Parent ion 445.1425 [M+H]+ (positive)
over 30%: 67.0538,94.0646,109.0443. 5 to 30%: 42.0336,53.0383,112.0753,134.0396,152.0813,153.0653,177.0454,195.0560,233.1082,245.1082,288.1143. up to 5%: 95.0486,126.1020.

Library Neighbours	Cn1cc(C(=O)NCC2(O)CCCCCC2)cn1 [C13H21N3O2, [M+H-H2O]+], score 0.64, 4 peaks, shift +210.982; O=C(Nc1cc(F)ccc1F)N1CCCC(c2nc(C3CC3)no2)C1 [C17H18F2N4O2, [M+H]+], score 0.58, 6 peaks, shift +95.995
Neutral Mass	444.1364
Candidate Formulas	C17H22ClF5N4O2 (+0.2 ppm), C22H22ClFN4O3 (-2.8 ppm), C15H21FN8O5S (+2.8 ppm), C11H27ClF2N6O6S (-3.9 ppm), C14H22F6N2O7 (+4.7 ppm); 145 CHNOPSFCl formulas within 5 ppm
Formula	C22H22ClFN4O3
Fragments	109.0443 C7H6F+, 94.0646 C6H8N+, 67.0538 C5H7+
Diagnostic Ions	109.0443 = fluorobenzyl
Rdbe	13
Smiles	COc1ccc(Cl)cc1NC(=O)N1CCCC(c2nnc(Cc3ccc(F)cc3)o2)C1
Instrument	Orbitrap ID-X
Collision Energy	NCE 60
